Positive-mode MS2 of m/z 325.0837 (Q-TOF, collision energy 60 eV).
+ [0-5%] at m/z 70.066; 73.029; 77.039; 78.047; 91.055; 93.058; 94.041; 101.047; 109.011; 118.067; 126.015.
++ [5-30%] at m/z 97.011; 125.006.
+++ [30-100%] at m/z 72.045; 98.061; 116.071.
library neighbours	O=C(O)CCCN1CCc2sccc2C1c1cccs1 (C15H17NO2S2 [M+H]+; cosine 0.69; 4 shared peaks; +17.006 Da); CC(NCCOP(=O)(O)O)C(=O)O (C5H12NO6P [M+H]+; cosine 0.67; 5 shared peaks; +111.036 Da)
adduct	[M+H]+
neutral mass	324.0755
formula	C12H15F3N2O3S
smiles	CC(O)C(=O)NCCN=S(=O)(c1ccccc1)C(F)(F)F
